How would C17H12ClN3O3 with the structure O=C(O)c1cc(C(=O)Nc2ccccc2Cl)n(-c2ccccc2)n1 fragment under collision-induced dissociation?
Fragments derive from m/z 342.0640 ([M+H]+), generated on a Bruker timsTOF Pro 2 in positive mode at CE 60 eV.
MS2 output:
m/z: 116.050 | I: 999; m/z: 142.053 | I: 723; m/z: 89.039 | I: 518; m/z: 126.011 | I: 196; m/z: 77.039 | I: 175; m/z: 171.056 | I: 167; m/z: 115.042 | I: 120; m/z: 99.000 | I: 106; m/z: 114.035 | I: 57; m/z: 90.034 | I: 52; m/z: 174.011 | I: 30; m/z: 141.045 | I: 29; m/z: 115.055 | I: 24
